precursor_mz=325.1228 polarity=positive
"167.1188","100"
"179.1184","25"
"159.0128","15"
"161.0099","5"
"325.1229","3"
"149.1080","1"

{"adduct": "[M+H]+", "candidate_formulas": "C15H18ClFN4O (+0.6 ppm), C13H25O5PS (-1.6 ppm), C12H19ClF2N4O2 (-2.9 ppm), C13H23ClFN2O2P (-4.5 ppm), C15H21ClN4S (-6.2 ppm); 61 CHNOPSFCl formulas within 10 ppm", "formula": "C15H18ClFN4O", "fragments": "179.1184 C10H15N2O+; 167.1188 C9H15N2O+; 159.0128 C6H5ClFN2+", "name": "rac-5-chloro-N-{[(2R,3S)-2-(1-ethyl-1H-pyrazol-4-yl)oxolan-3-yl]methyl}-3-fluoropyridin-2-amine", "smiles": "c1(Cl)cnc(NCC2CCOC2c2cnn(CC)c2)c(F)c1", "instrument": "Bruker timsTOF Pro 2", "collision_energy": "20 eV", "ccs": "172.2"}
